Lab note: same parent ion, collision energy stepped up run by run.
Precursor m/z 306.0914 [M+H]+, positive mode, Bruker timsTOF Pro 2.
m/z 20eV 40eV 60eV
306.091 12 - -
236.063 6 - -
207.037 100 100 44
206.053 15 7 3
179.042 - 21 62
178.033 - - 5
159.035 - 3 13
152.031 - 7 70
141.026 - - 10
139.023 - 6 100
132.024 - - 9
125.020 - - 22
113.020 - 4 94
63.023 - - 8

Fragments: 207.037 C10H5F2N2O+; 206.053 C10H6F2N3+; 179.042 C9H5F2N2+; 159.035 C9H4FN2+; 113.020 C6H3F2+
Formula: C12H9F2N7O
Smiles: O=C(NCc1nnn[nH]1)c1ccn(-c2c(F)cccc2F)n1
